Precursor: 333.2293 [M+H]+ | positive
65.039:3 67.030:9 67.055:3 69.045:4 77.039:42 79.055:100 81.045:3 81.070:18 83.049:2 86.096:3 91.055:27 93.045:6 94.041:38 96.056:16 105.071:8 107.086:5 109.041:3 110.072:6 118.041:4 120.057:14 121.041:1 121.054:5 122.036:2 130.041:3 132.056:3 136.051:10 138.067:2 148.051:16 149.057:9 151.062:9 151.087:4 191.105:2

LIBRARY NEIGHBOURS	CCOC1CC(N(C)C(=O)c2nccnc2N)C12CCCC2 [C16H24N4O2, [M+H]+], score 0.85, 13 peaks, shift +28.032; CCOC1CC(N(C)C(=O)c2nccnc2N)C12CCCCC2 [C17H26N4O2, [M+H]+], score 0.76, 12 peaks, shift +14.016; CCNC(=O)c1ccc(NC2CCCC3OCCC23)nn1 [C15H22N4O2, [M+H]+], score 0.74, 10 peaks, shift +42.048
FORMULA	C18H28N4O2
SMILES	CCCN(C(=O)c1nccnc1N)C1CC(OCC)C12CCCC2
INSTRUMENT	Bruker timsTOF Pro 2
COLLISION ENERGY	60 eV
CCS	187.4
